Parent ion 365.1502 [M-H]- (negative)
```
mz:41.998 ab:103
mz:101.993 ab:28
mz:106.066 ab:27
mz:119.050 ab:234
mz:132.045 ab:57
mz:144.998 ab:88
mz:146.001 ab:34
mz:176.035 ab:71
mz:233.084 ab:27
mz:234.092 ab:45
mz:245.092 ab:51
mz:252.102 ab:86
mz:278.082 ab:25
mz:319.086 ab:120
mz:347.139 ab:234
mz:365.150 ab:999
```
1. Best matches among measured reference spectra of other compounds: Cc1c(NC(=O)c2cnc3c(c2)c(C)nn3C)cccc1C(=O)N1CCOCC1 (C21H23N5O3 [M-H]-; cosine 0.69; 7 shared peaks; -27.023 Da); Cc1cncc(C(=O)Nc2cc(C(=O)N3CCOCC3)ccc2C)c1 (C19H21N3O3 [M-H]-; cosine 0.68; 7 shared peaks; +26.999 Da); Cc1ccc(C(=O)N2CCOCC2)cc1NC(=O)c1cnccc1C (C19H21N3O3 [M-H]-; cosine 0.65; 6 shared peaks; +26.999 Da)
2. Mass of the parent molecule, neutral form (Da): 366.1580
3. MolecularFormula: C21H22N2O4
4. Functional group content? amide; benzene ring; morpholine
5. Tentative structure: Cc1c(NC(=O)c2ccc3c(c2)CCO3)cccc1C(=O)N1CCOCC1
6. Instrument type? Orbitrap ID-X
7. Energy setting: merged NCE 20/45/60
